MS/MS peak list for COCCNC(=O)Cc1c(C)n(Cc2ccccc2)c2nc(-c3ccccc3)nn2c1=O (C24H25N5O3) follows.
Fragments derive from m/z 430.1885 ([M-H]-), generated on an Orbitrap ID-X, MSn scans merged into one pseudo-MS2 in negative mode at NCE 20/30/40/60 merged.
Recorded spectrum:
LARGE, over 30%: [158.0597, 249.1142]
MEDIUM, 5 to 30%: [159.0675, 339.1331 [C17H17N5O3-], 430.1886 [C24H24N5O3-]]
SMALL, up to 5%: [41.0144, 169.0521, 238.0858, 298.1068]
